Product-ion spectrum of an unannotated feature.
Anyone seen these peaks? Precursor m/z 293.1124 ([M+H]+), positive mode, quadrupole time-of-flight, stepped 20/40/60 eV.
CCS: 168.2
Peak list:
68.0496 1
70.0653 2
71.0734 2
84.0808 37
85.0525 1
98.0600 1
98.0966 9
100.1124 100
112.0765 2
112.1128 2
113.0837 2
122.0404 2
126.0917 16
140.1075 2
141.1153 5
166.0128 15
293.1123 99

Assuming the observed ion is [M+H]+, M is 293.1124 - 1.0073 = 292.1051 Da.
With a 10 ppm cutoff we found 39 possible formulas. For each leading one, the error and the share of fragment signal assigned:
C9H17ClN6O3 +0.2 ppm, 98%
C8H17N6O4P +0.8 ppm, 98%
C15H17FN2OS +1.9 ppm, 99%
C12H15F3N2O3 +5.6 ppm, 91%
Fragment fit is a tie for C15H17FN2OS and C9H17ClN6O3. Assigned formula C15H17FN2OS (+1.9 ppm, RDBE 8).
MS2 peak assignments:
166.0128 C8H5FNS+, loss of C7H13NO
126.0917 C7H12NO+, loss of C8H6FNS
100.1124 C6H14N+, loss of C9H4FNOS
98.0966 C6H12N+, loss of C9H6FNOS
84.0808 C5H10N+, loss of C10H8FNOS; tetrahydropyridinium (piperidine type)
Fragment-to-structure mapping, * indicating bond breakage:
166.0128 *CSc1ccc(C#N)cc1F
126.0917 *C(=O)N1CCC(C)CC1
100.1124 *N1CCC(C)CC1
98.0966 *N1CCC(C)CC1
The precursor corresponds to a C15H17FN2OS species with structure CC1CCN(C(=O)CSc2ccc(C#N)cc2F)CC1.
